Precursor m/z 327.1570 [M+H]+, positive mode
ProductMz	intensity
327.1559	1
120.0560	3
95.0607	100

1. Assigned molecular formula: C16H18N6O2
2. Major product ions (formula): 95.0607 C5H7N2+
3. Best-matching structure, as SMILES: CN(Cc1cnn(C)c1)C(=O)CCc1nc(-c2ccccn2)no1
4. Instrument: Bruker timsTOF Pro 2
5. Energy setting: 20/40/60 eV combined
6. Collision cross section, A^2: 167.0
